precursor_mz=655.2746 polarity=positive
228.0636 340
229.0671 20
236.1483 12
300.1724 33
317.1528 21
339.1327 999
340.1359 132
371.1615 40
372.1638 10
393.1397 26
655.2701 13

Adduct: [2M+Na]+
Neutral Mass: 316.1423
Formula: C17H20N2O4
Smiles: O=C(O)C1CCCCN1C(=O)CN1C(=O)CCc2ccccc21
Instrument: Bruker timsTOF Pro 2
Collision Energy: 20/40/60 eV combined
Ccs: 246.3
